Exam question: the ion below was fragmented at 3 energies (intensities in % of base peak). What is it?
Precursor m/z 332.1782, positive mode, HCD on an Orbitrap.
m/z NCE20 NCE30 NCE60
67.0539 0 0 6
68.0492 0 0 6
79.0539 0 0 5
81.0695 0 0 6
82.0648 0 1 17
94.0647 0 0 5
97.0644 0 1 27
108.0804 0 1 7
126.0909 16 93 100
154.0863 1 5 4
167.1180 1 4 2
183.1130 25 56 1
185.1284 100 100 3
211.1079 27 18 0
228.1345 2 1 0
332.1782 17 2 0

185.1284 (C9H17N2O2+) dominates at low energy and 126.0909 (C7H12NO+) at high energy.
Q: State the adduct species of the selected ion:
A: [M+H]+
Q: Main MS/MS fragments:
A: 211.1079 C10H15N2O3+, 185.1284 C9H17N2O2+, 183.1130 C9H15N2O2+, 126.0909 C7H12NO+, 97.0644 C6H9O+, 82.0648 C5H8N+
Q: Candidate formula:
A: C15H23F2N3O3
Q: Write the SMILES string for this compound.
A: CNC(=O)C12CCOCC1CN(C(=O)NC1CCC(F)(F)C1)C2
